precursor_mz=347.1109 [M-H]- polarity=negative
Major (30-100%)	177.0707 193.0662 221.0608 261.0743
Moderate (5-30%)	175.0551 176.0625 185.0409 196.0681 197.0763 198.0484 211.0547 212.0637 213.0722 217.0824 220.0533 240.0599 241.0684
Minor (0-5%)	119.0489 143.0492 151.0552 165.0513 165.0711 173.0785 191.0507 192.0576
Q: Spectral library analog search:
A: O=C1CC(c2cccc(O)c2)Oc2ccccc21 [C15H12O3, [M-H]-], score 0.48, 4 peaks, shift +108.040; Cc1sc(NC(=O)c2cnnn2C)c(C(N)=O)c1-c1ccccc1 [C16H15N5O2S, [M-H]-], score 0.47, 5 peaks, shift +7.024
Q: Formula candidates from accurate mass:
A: C19H18F2O4 (+2.5 ppm), C16H26Cl2N2S (-3.4 ppm), C13H21ClN4O5 (-5.4 ppm), C17H26ClFS2 (+9.6 ppm); 91 CHNOPSFCl formulas within 10 ppm
Q: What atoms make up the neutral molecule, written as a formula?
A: C19H18F2O4
Q: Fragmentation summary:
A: 261.0743 C15H11F2O2-; 221.0608 C15H9O2-; 217.0824 C14H11F2-; 213.0722 C14H10FO-; 197.0763 C14H10F-; 193.0662 C14H9O-; 177.0707 C14H9-; 175.0551 C14H7-
Q: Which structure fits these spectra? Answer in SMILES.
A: CC(C)(Oc1cc2c(cc1-c1cccc(C(F)F)c1)CCO2)C(=O)O
Q: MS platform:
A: Bruker timsTOF Pro 2
Q: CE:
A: 60 eV
Q: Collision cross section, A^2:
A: 185.8
